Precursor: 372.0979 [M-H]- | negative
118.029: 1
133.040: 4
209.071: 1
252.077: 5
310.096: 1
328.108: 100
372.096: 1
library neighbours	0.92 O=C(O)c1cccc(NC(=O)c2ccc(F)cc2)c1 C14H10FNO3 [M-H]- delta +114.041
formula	C21H15N3O4
fragments	328.108 C20H14N3O2-; 252.077 C14H10N3O2-
class	Triazoles
groups	carboxylic acid; phenol; benzene ring
name	Deferasirox
smiles	O=C(O)c1ccc(-n2nc(-c3ccccc3O)nc2-c2ccccc2O)cc1
instrument	Orbitrap ID-X
collision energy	NCE 30
